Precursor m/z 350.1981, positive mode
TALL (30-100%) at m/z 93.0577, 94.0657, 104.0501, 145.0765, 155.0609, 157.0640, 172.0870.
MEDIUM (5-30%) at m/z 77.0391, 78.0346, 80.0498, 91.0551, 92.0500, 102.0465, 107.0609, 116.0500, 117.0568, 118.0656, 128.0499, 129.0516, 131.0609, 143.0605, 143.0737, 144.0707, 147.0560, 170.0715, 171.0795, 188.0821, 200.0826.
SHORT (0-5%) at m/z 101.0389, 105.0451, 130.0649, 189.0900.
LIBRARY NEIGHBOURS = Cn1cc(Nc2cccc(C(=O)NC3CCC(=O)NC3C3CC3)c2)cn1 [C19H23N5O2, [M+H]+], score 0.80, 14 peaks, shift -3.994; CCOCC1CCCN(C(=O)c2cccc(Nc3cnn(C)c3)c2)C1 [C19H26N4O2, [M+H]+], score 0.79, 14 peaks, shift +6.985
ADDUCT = [M+H]+
CANDIDATE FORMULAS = C20H23N5O (+1.6 ppm), C12H24F5N5O (+2.1 ppm), C16H31NO5S (-4.2 ppm), C15H23F4N5 (+5.3 ppm), C14H27F4NO4 (+9.2 ppm); 30 CHNOPSFCl formulas within 10 ppm
FORMULA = C20H23N5O
SMILES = CC(C)N(Cc1cccnc1)C(=O)c1cccc(Nc2cnn(C)c2)c1
NAME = 3-[(1-methyl-1H-pyrazol-4-yl)amino]-N-(propan-2-yl)-N-[(pyridin-3-yl)methyl]benzamide
INSTRUMENT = Bruker timsTOF Pro 2
COLLISION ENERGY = 60 eV
CCS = 180.2
